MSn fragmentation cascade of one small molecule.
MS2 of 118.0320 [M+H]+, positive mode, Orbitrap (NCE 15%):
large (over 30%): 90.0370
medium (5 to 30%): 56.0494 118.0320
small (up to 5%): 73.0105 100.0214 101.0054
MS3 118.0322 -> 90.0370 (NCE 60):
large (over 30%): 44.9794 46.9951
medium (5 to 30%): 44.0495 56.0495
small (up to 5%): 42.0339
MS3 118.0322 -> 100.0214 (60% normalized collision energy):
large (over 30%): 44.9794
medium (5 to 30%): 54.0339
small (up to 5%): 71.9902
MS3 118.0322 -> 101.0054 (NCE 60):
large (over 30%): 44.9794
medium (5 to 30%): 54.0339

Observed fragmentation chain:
C4H8NOS+ -(CO)-> C3H8NS+
C4H8NOS+ -(H2O)-> C4H6NS+
C4H8NOS+ -(H3N)-> C4H5OS+
Q: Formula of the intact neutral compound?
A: C4H7NOS
Q: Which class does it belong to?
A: Organic acids and derivatives > Carboxylic acids and derivatives > Amino acids, peptides, and analogues
Q: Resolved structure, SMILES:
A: NC1CCSC1=O
Q: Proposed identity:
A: Homocysteine thiolactone
